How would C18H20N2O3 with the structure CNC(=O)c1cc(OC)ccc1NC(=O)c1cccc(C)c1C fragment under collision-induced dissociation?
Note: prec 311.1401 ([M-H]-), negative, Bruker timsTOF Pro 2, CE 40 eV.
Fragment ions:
+++ >30%: 191.0465 [C9H7N2O3-],295.1090 [C17H15N2O3-],296.1159 [C17H16N2O3-],134.0251
++ 5-30%: 238.0882 [C15H12NO2-],277.0985 [C17H13N2O2-],149.0610 [C9H9O2-],190.0383 [C9H6N2O3-],163.0516 [C8H7N2O2-],239.0961 [C15H13NO2-],105.0711 [C8H9-],279.1138 [C17H15N2O2-],164.0599 [C8H8N2O2-],263.0832 [C16H11N2O2-],150.0555 [C8H8NO2-],106.0306,264.0884 [C16H12N2O2-],107.0389,262.0735 [C16H10N2O2-]
+ <5%: 276.0896
